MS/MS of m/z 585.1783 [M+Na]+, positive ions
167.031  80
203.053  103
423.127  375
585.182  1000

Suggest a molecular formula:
C24H34O15
Precursor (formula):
C24H34NaO15+
Fragment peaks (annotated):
423.127 C18H24NaO10+, 203.053 C6H12NaO6+, 167.031 C6H8NaO4+
Class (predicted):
Phenylpropanoids and polyketides / Cinnamic acids and derivatives
Common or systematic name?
Glomeratose A
Any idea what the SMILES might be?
COc1cc(C=CC(=O)OC2C(O)C(CO)OC2(CO)OC2OC(CO)C(O)C(O)C2O)cc(OC)c1OC
Known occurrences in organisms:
Polygala sibirica, Polygala glomerata, Asemeia floribunda
Instrument:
Orbitrap ID-X
Energy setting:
merged NCE 20/45/60
